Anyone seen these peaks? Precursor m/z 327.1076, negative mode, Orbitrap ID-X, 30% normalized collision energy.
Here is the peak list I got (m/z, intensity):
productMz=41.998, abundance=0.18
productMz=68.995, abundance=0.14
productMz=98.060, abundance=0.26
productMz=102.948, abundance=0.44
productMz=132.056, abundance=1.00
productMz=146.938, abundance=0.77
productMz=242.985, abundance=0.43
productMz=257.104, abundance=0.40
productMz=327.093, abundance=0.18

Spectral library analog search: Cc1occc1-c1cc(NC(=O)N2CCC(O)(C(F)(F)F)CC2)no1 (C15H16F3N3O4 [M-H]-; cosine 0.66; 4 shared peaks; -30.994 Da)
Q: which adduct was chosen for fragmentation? [M-H]-
What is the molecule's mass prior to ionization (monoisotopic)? 328.1147
Molecular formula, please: C14H15F3N4O2
Notable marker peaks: 41.998 = cyanate
Molecular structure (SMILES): n12ccnc1cc(NC(=O)N1CCC(O)(C(F)(F)F)CC1)cc2
